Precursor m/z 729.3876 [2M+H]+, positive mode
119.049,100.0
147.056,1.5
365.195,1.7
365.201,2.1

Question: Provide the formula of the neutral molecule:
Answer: C21H24N4O2
Question: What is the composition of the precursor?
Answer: C42H49N8O4+
Question: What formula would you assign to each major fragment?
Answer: 119.049 C8H7O+
Question: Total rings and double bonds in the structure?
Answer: 12
Question: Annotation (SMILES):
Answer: Cc1ccc(C(=O)N2CCC(NC(=O)c3cnc(C4CC4)nc3)CC2)cc1
Question: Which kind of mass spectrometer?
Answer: Bruker timsTOF Pro 2
Question: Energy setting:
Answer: 60 eV
Question: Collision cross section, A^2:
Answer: 267.1
